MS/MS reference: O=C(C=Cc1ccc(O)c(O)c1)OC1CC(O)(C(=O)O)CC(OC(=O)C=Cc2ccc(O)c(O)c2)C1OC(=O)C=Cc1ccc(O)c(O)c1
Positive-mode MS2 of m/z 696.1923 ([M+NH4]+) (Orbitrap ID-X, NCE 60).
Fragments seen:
strong (>30%): 163.039 [C9H7O3+] 135.044 [C8H7O2+] 145.028 [C9H5O2+]
medium (5-30%): 117.033 [C8H5O+] 89.038 [C7H5+] 107.049 [C7H7O+]
weak (<5%): 79.054
